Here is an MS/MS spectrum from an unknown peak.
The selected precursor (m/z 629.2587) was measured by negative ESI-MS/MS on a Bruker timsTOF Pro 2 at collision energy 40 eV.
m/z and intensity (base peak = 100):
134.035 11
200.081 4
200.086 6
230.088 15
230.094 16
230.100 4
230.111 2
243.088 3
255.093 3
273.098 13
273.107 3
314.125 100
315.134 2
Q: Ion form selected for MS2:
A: [2M-H]-
Q: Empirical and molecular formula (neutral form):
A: C15H17N5O3
Q: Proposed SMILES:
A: n1oc(C(NC(=O)c2cc(C#N)c[nH]2)C2CCOCC2)nc1C
